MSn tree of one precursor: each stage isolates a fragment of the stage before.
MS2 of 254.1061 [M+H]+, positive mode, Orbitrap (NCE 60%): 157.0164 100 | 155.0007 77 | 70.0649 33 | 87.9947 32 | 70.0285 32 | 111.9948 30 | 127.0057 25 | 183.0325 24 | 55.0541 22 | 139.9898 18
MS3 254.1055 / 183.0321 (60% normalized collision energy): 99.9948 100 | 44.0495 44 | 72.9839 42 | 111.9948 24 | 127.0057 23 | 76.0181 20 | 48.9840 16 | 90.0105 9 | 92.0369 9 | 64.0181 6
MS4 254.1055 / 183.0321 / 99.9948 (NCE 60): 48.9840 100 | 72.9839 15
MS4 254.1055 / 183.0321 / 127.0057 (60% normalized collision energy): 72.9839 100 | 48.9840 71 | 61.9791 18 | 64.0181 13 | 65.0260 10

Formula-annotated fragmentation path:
C12H17ClN3O+, minus C4H9N gives C8H8ClN2O+, minus C3H4O gives C5H4ClN2+
Formula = C12H16ClN3O
Smiles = CCNc1ncc(C(=O)N2CCCC2)cc1Cl
